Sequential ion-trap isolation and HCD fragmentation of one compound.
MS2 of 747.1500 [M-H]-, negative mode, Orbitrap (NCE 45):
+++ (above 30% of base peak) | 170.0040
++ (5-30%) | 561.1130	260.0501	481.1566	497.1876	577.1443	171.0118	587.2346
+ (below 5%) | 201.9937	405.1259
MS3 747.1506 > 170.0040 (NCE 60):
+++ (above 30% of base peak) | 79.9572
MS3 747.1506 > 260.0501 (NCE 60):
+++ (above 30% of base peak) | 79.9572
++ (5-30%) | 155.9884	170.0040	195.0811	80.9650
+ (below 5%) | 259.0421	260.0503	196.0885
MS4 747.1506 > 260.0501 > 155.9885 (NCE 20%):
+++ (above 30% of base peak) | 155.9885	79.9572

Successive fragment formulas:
C37H35N2O9S3- -(C30H29N2O6S2)-> C7H6O3S-
FORMULA: C37H36N2O9S3
CLASS: Benzene and substituted derivatives / Phenylmethylamines
SMILES: CCN(Cc1cccc(S(=O)(=O)[O-])c1)c1ccc(C(=C2C=CC(=[N+](CC)Cc3cccc(S(=O)(=O)O)c3)C=C2)c2ccccc2S(=O)(=O)O)cc1
NAME: Brillant blue
